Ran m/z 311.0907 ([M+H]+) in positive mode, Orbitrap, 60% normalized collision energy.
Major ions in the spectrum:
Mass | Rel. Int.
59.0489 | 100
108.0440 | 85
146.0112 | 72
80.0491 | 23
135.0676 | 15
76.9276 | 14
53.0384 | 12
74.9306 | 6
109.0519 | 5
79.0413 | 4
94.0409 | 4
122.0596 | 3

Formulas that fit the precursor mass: C13H15ClN4O3 (+0.5 ppm), C11H16F6OS (+2.6 ppm), C11H19FN2O3S2 (+4.2 ppm); 32 CHNOPSFCl formulas within 5 ppm. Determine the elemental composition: C13H15ClN4O3. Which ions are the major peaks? 146.0112 C4H5ClN3O+, 108.0440 C6H6NO+, 59.0489 C3H7O+. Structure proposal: COCCOc1ccc(CNc2cn[nH]c(=O)c2Cl)cn1.
